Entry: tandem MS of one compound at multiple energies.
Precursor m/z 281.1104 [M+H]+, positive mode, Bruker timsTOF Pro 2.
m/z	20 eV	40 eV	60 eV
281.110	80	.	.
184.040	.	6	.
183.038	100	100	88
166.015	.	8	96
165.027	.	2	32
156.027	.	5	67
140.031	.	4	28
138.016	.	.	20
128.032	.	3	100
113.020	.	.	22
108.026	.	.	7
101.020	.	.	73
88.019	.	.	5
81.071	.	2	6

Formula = C14H14F2N2O2
Smiles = O=c1c2cc(F)c(F)cc2ncn1CC1(O)CCCC1
